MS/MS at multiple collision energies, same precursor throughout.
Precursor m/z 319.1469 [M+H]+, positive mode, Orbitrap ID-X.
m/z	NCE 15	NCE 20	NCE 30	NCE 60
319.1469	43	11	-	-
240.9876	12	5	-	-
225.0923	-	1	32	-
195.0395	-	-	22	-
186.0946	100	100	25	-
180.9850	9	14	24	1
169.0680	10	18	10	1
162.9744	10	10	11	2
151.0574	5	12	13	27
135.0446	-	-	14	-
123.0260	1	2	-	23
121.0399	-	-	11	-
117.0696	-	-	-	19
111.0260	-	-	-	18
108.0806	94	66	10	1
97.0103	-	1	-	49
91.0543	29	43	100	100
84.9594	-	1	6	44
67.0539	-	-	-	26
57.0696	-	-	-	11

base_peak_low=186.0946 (C9H16NOS+); base_peak_high=91.0543 (C7H7+)
Main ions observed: 186.0946 C9H16NOS+; 169.0680 C9H13OS+; 151.0574 C9H11S+; 123.0260 C7H7S+; 111.0260 C6H7S+; 108.0806 C7H10N+; 97.0103 C5H5S+; 91.0543 C7H7+. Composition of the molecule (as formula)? C17H22N2O2S. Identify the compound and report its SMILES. O=C(NCCC(CCO)c1cccs1)NCc1ccccc1.
